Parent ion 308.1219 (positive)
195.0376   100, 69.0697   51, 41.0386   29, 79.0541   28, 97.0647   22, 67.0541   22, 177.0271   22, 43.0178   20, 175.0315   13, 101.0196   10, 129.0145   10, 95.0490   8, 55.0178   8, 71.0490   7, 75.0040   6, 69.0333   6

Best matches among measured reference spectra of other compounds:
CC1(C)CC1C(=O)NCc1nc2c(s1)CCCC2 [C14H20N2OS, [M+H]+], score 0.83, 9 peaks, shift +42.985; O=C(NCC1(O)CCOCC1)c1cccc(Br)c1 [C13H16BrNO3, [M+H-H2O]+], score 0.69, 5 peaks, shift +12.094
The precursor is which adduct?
[M+H]+
Elemental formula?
C12H16F3N3O3
Can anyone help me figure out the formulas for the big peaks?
79.0541 C6H7+; 69.0697 C5H9+; 41.0386 C3H5+
Deduced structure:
Cc1c(C(=O)NC2(CCO)CCOC2)n[nH]c1C(F)(F)F
Instrument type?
Orbitrap ID-X
Energy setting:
NCE 60%
